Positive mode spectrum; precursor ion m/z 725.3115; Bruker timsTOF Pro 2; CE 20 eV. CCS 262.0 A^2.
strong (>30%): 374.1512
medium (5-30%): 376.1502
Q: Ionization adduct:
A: [2M+Na]+
Q: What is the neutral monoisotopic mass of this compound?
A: 351.1617
Q: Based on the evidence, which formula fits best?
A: C17H25N3O3S
